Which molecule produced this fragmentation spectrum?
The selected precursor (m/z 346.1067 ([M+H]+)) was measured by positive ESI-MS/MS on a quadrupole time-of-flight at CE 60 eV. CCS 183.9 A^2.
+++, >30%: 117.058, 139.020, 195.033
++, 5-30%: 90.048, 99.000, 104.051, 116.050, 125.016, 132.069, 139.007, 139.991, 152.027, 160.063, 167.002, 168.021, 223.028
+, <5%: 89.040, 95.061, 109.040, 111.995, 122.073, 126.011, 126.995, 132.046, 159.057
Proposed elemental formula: C16H16ClN5O2
Putative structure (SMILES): C1Cc2n[nH]cc2N(C(=O)c2cc(N3CCNC3=O)ccc2Cl)C1
